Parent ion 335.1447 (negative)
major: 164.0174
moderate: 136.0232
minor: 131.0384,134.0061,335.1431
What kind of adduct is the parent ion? [M-H]-
Candidate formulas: C13H23F2N4O2P (-2.1 ppm), C17H24N2O3S (+3.6 ppm), C15H26F2N2S2 (+4.3 ppm), C19H22F2O3 (-5.1 ppm), C14H26ClFN4S (-9.2 ppm); 48 CHNOPSFCl formulas within 10 ppm
Empirical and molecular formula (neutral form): C17H24N2O3S
Which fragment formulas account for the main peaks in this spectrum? 164.0174 C8H6NOS-, 136.0232 C7H6NS-, 131.0384 C8H5NO-
Give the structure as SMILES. c1ccc2c(c1)SCC(=O)N2CCC(=O)NCC(C)(O)C(C)C
Instrument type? Bruker timsTOF Pro 2
Energy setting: 20/40/60 eV combined
Collision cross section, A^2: 180.8
